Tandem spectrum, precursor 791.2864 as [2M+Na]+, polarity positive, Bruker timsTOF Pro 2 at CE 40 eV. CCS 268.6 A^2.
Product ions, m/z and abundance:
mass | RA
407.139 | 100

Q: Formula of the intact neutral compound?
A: C21H21FN2O4
Q: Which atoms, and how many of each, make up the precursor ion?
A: C42H42F2N4NaO8+
